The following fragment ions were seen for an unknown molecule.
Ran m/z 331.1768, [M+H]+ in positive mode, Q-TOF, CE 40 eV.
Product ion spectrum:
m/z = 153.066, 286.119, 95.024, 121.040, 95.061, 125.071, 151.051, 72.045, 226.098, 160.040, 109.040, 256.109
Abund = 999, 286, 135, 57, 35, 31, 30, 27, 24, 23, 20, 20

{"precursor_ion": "C17H23N4O3+", "formula": "C17H22N4O3", "rdbe": "9", "groups": "amide; methoxy; benzene ring; pyrazole", "smiles": "COCCn1cc(C(=O)Nc2cc(C(=O)N(C)C)ccc2C)cn1"}
